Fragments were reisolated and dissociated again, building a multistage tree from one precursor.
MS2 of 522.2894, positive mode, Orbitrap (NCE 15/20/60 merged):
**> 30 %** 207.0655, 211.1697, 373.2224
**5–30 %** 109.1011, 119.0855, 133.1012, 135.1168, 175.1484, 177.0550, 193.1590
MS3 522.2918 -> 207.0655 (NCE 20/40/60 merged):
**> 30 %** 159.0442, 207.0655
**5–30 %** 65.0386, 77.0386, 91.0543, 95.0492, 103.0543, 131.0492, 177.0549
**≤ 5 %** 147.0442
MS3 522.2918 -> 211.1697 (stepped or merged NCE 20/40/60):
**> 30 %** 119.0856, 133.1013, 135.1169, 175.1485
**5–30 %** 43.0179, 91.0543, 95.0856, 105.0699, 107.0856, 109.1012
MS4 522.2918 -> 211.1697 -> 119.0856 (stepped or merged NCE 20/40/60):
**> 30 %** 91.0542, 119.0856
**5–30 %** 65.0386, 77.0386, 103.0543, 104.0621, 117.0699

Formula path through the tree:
C24H44NO11+ -(C11H21NO9)-> C13H23O2+ -(C4H12O2)-> C9H11+
What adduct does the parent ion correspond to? [M+NH4]+
Formula: C24H40O11
Which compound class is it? Fatty Acyls / Fatty acyl glycosides
NP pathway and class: Terpenoids; Apocarotenoids; Apocarotenoids(ε-)
Identify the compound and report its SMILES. C(CC(C)OC1OC(COC2OCC(O)C(O)C2O)C(O)C(O)C1O)C1C(C)=CC(=O)CC1(C)C
Name: 2-Cyclohexen-1-one, 3,5,5-trimethyl-4-(3-((6-O-beta-D-xylopyranosyl-beta-D-glucopyranosyl)oxy)butyl)-
Literature-reported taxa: Salacia chinensis
